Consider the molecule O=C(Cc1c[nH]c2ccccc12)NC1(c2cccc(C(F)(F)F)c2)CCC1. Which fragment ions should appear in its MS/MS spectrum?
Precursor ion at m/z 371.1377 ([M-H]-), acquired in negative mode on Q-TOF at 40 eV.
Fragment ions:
dominant (over 30%): 145.0270. intermediate (5 to 30%): 128.0505 / 130.0666 / 214.0487 / 343.1072 / 371.1401. minor (up to 5%): 186.0536.
Collision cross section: 185.6
